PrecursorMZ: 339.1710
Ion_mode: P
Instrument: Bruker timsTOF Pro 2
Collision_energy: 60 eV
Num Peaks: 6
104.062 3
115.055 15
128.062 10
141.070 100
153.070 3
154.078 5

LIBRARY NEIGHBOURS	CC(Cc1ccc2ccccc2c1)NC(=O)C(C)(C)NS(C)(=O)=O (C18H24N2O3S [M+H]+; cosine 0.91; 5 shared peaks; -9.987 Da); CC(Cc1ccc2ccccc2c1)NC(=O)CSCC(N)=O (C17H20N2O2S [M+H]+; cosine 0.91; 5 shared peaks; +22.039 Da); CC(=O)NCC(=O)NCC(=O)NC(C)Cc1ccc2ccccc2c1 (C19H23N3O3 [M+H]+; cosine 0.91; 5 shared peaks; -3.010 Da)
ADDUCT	[M+H]+
NEUTRAL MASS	338.1630
CANDIDATE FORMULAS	C15H25F3N2OS (-0.7 ppm), C20H22N2O3 (+2.0 ppm), C19H27ClO3 (-3.4 ppm), C10H20F6N6 (-4.9 ppm), C15H28F2N2S2 (-7.3 ppm); 46 CHNOPSFCl formulas within 10 ppm
FORMULA	C20H22N2O3
FRAGMENTS	154.078 C12H10+; 141.070 C11H9+; 128.062 C10H8+
GROUPS	amide, imide, benzene ring
SMILES	CC(Cc1ccc2ccccc2c1)NC(=O)CCN1C(=O)CCC1=O
